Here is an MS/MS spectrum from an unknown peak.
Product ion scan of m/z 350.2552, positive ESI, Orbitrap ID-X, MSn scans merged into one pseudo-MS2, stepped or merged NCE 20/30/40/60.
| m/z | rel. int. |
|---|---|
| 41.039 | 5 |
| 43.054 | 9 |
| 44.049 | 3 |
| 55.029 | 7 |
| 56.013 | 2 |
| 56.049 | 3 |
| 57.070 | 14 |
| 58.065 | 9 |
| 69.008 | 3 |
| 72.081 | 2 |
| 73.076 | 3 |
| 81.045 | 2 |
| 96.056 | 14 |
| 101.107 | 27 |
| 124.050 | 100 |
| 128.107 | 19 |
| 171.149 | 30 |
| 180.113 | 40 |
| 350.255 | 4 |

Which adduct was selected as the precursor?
[M+H]+
Identify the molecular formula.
C18H31N5O2
Substructures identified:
amide; urea; pyrazole
Structure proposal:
CCC(C)n1nc(NC(=O)N2CCCN(C(=O)C(C)C)CC2)cc1C
Identify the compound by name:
N-[1-(butan-2-yl)-5-methyl-1H-pyrazol-3-yl]-4-(2-methylpropanoyl)-1,4-diazepane-1-carboxamide
